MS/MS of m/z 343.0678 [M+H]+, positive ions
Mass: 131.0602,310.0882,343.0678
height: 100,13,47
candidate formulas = C16H14N4OS2 (-1.1 ppm), C8H7F5N8O2 (-2.0 ppm), C13H12F2N4O3S (+2.1 ppm), C11H14F3N2O5P (+3.7 ppm), C14H5F3N8 (+4.7 ppm); 61 CHNOPSFCl formulas within 5 ppm
formula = C16H14N4OS2
fragments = 131.0602 C8H7N2+
smiles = Cc1cc2c(=O)n(C)c(SCc3nc4ccccc4[nH]3)nc2s1
instrument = Orbitrap ID-X
collision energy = NCE 20%
